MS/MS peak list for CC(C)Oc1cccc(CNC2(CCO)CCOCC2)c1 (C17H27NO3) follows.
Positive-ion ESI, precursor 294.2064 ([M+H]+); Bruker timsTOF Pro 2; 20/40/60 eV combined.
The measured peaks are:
tall (above 30% of base peak): m/z 149.0971 [C10H13O+]; 107.0499 [C7H7O+]
medium (5-30%): m/z 294.2072 [C17H28NO3+]; 166.1237 [C10H16NO+]; 77.0389 [C6H5+]; 81.0702 [C6H9+]; 79.0544 [C6H7+]; 93.0707 [C7H9+]
